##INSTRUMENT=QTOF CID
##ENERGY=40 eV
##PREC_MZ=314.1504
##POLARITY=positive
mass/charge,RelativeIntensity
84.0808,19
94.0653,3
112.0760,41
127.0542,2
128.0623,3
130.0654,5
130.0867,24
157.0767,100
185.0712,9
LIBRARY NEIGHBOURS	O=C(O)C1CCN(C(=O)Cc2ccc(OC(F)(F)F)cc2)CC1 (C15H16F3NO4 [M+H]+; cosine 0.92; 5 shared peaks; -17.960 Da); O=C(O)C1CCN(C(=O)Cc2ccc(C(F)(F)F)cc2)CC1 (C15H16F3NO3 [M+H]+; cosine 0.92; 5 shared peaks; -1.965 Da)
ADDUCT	[M+H]+
CANDIDATE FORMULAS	C10H19N9OS (-0.7 ppm), C12H22F3N3OS (-1.4 ppm), C17H19N3O3 (+1.5 ppm), C8H24N7O2PS (-5.9 ppm); 34 CHNOPSFCl formulas within 10 ppm
FORMULA	C17H19N3O3
PRECURSOR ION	C17H20N3O3+
FRAGMENTS	185.0712 C11H9N2O+, 157.0767 C10H9N2+, 130.0867 C6H12NO2+, 112.0760 C6H10NO+, 84.0808 C5H10N+
DIAGNOSTIC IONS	84.0808 = tetrahydropyridinium (piperidine type)
GROUPS	carboxylic acid, amide, benzene ring, piperidine, pyrazole
SMILES	O=C(O)C1CCN(C(=O)Cc2ccc(-n3cccn3)cc2)CC1
